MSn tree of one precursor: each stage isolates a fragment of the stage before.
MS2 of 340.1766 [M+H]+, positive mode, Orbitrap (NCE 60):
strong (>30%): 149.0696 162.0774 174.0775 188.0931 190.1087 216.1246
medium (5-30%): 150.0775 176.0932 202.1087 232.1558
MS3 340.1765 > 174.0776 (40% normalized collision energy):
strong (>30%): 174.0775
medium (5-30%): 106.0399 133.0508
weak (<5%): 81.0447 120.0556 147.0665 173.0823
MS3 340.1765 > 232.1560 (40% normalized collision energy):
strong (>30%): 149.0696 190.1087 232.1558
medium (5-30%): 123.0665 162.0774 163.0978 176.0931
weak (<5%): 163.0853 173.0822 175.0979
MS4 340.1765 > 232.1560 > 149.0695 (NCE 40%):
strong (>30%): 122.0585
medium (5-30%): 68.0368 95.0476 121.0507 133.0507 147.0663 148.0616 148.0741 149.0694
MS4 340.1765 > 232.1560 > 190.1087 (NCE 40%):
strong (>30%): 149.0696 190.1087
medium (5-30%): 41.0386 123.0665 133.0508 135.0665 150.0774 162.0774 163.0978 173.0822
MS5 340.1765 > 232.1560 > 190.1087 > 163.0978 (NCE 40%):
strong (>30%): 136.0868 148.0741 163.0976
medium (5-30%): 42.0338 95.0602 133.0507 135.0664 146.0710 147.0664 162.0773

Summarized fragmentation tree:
C18H22N5O2+ -(C10H14O2)-> C8H8N5+
C18H22N5O2+ -(C6H4O2)-> C12H18N5+ -(C6H11)-> C6H7N5+
C18H22N5O2+ -(C6H4O2)-> C12H18N5+ -(C3H6)-> C9H12N5+ -(CHN)-> C8H11N4+
Formula	C18H21N5O2
Smiles	CCCN(CC1COc2ccccc2O1)c1ncnc2c1ncn2C
